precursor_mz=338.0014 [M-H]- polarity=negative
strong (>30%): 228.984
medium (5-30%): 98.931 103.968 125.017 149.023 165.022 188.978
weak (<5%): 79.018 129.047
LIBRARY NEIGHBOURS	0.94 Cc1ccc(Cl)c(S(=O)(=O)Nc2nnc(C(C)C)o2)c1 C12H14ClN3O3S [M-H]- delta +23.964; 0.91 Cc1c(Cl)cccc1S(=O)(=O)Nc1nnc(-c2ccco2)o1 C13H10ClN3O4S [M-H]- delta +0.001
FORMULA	C13H10ClN3O4S
FRAGMENTS	188.978 C7H6ClO2S-, 125.017 C7H6Cl-
SMILES	Cc1ccc(Cl)c(S(=O)(=O)Nc2nnc(-c3ccco3)o2)c1
INSTRUMENT	Bruker timsTOF Pro 2
COLLISION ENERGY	40 eV
CCS	173.7
